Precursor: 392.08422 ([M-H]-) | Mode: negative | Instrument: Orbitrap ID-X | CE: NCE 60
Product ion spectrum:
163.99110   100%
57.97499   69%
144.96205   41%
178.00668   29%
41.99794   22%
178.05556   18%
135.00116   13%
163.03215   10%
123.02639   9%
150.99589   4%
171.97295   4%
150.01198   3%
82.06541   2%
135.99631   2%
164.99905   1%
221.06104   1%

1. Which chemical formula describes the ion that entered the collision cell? C18H19ClN3O3S-
2. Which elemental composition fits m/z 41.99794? CNO-
3. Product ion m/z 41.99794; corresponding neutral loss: C17H19ClN2O2S
4. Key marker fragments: 41.99794 = cyanate
5. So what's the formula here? C18H20ClN3O3S
6. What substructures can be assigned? carboxylic acid, amide, thioether, benzene ring, pyrimidine, aryl chloride
7. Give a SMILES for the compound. CC(C)CC(NC(=O)c1nc(SCc2ccccc2)ncc1Cl)C(=O)O
